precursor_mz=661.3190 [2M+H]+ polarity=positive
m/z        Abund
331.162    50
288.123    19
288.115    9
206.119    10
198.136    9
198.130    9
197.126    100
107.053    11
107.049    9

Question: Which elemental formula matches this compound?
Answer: C16H21F3N2O2
Question: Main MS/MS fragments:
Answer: 197.126 C8H16F3N2+, 107.049 C7H7O+
Question: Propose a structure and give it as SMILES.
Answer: CC1CN(CC(F)(F)F)CCN(C(=O)Cc2cccc(O)c2)C1
Question: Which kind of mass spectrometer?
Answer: Bruker timsTOF Pro 2
Question: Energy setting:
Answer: 60 eV
Question: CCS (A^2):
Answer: 237.8
